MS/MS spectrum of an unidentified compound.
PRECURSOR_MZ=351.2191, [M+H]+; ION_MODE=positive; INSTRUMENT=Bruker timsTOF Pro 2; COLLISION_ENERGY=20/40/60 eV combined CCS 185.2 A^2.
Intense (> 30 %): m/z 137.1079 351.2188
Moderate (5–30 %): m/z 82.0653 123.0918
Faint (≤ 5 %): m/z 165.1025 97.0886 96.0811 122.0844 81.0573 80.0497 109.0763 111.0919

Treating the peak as [M+H]+ leaves a neutral of 351.2191 - 1.0073 = 350.2118 Da.
Formula: C21H26N4O, +3.3 ppm, RDBE 11 (one of 26 candidates at 10 ppm).
Candidate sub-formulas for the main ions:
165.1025 C9H13N2O+, loss of C12H14N2
137.1079 C8H13N2+, loss of C13H14N2O
123.0918 C7H11N2+, loss of C14H16N2O
97.0886 C6H11N+, loss of C15H16N3O
82.0653 C5H8N+, loss of C16H19N3O
Record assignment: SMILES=Cc1nn(C)c(C)c1C(C)C(=O)N1CCCC1C(C#N)c1ccccc1; formula=C21H26N4O
Without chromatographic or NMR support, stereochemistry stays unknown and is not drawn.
